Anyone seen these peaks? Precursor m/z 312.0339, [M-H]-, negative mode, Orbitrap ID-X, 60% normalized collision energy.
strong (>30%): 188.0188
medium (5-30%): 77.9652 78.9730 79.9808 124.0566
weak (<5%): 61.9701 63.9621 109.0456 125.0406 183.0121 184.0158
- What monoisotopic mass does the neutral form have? 313.0420
- Molecular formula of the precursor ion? C13H11FNO5S-
- Assign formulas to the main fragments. 188.0188 C7H7FNO2S-; 79.9808 H2NO2S-; 78.9730 HNO2S-; 77.9652 NO2S-
- m/z 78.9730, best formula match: HNO2S-
- Determine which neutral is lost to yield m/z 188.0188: C6H4O3
- Empirical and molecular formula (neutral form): C13H12FNO5S
- Unsaturation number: 8
- Functional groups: carboxylic acid; sulfonamide; benzene ring; furan; aryl fluoride
- Structure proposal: Cc1cc(F)ccc1S(=O)(=O)NCc1ccc(C(=O)O)o1
